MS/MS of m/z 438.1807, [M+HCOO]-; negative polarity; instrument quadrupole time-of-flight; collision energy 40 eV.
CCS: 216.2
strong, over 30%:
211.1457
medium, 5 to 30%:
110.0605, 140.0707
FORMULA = C20H28ClN3O3
SMILES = CC(=O)N1CCN(C(=O)NCCc2ccc(Cl)cc2)CCC12CCOCC2
